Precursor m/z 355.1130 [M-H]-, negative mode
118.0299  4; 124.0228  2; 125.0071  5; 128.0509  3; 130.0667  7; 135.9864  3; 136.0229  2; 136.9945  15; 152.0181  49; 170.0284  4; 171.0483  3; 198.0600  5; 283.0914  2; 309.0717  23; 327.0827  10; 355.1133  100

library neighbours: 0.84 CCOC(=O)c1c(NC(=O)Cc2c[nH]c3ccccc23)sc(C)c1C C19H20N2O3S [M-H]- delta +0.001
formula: C19H20N2O3S
precursor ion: C19H19N2O3S-
fragments: 327.0827 C17H15N2O3S-; 309.0717 C17H13N2O2S-; 198.0600 C9H12NO2S-; 171.0483 C8H11O2S-; 170.0284 C7H8NO2S-; 152.0181 C7H6NOS-; 130.0667 C9H8N-; 125.0071 C6H5OS-
rdbe: 11
groups: ester; amide; benzene ring; indole; thiophene
smiles: CCOC(=O)c1cc(CC)sc1NC(=O)Cc1c[nH]c2ccccc12
instrument: Bruker timsTOF Pro 2
collision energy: 20/40/60 eV combined
ccs: 182.4
